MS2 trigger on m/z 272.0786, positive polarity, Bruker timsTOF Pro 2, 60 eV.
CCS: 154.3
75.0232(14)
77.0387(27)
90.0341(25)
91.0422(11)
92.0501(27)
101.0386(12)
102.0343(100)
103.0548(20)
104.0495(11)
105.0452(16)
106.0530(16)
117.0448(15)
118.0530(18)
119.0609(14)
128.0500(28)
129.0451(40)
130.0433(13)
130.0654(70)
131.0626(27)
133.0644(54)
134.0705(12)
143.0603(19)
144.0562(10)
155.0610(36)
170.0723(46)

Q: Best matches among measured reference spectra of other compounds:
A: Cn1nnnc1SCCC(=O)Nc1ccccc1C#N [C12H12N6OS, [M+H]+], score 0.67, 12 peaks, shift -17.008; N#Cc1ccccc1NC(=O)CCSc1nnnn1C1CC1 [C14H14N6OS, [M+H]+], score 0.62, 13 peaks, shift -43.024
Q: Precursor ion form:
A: [M+H]+
Q: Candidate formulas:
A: C12H9N5O3 (+2.9 ppm), C8H15ClFN3O4 (-8.1 ppm), C9H19ClNO4P (-10.0 ppm); 28 CHNOPSFCl formulas within 10 ppm
Q: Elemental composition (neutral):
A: C12H9N5O3
Q: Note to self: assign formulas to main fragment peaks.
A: 130.0654 C9H8N+, 130.0433 C9H6O+, 128.0500 C9H6N+, 102.0343 C7H4N+, 92.0501 C6H6N+, 90.0341 C6H4N+, 77.0387 C6H5+, 75.0232 C6H3+
Q: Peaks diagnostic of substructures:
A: 77.0387 = phenyl
Q: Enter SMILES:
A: O=C1CCC2(C(=O)O)N1c1ccccc1-c1nnnn12
